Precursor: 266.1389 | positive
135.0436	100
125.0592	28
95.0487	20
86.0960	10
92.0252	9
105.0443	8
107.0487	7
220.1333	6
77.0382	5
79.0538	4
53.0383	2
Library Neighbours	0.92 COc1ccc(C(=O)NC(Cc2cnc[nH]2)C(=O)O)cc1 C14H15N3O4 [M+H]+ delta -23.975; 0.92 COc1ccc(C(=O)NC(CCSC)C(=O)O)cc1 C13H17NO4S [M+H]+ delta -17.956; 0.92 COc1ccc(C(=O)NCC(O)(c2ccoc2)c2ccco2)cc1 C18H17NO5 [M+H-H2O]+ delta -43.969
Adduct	[M+H]+
Neutral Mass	265.1314
Candidate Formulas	C14H19NO4 (+0.8 ppm), C12H21F2NOS (+1.6 ppm), C7H19N7O2S (-1.8 ppm); 8 CHNOPSFCl formulas within 5 ppm
Formula	C14H19NO4
Precursor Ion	C14H20NO4+
Neutral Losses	CH2O2 (formic acid (or H2O + CO)) to 220.1333
Diagnostic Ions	135.0436 = methylenedioxybenzyl or methoxybenzoyl, 86.0960 = leucine/isoleucine immonium, 77.0382 = phenyl
Groups	carboxylic acid, amide, methoxy, benzene ring
Smiles	COc1cccc(C(=O)NC(CC(C)C)C(=O)O)c1
Name	N-(3-methoxybenzoyl)leucine
Instrument	Orbitrap ID-X
Collision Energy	stepped or merged NCE 20/30/60
